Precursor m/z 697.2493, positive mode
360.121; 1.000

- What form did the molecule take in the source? [2M+Na]+
- Neutral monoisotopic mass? 337.1306
- Top-ranked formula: C15H20ClN5O2
- MS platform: Bruker timsTOF Pro 2
- CE: 40 eV
- Collision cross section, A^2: 251.8
